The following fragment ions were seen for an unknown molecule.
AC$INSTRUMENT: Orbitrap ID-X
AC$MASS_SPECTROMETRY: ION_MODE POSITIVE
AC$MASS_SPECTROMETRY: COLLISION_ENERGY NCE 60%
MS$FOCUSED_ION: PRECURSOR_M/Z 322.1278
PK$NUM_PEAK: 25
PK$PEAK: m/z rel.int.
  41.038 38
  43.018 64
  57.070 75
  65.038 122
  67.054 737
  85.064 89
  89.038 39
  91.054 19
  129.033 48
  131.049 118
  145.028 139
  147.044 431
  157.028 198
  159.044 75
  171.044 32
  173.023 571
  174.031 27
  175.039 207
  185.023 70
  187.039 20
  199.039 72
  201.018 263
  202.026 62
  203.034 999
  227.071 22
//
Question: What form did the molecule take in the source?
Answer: [M+NH4]+
Question: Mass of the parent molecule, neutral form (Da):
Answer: 304.0947
Question: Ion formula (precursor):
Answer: C16H20NO6+
Question: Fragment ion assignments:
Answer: 203.034 C11H7O4+; 201.018 C11H5O4+; 175.039 C10H7O3+; 173.023 C10H5O3+; 157.028 C10H5O2+; 85.064 C5H9O+; 67.054 C5H7+; 65.038 C5H5+
Question: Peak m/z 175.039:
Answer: C10H7O3+
Question: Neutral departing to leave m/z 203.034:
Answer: C5H13NO2
Question: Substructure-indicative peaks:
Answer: 57.070 = butyl cation
Question: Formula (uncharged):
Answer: C16H16O6
Question: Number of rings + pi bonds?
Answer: 9
Question: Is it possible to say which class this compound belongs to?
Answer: Furanocoumarins
Question: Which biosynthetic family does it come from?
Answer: Shikimates and Phenylpropanoids / Coumarins / Furocoumarins
Question: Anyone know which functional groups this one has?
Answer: alcohol; benzene ring; furan
Question: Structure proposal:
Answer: C(O)(COc1c2occc2cc2ccc(=O)oc12)C(C)(C)O
Question: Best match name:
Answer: Heraclenol
